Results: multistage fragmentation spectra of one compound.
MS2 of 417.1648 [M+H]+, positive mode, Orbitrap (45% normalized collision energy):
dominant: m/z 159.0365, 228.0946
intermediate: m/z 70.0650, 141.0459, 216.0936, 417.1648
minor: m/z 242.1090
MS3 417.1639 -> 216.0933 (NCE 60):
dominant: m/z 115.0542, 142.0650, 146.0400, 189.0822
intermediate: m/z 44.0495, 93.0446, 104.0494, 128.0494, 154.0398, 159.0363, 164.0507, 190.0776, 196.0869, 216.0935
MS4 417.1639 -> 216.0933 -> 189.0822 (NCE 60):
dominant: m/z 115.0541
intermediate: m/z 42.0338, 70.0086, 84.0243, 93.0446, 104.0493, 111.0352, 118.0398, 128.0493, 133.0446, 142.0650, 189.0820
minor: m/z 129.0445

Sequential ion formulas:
C20H20F3N6O+ -(C8H9F2N3O)-> C12H11FN3+ -(CHN)-> C11H10FN2+
Q: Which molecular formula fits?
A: C20H19F3N6O
Q: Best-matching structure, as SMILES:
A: Cn1cc(C(=O)N2CCN(c3ncnc(-c4ccccc4)c3F)CC2)c(C(F)F)n1
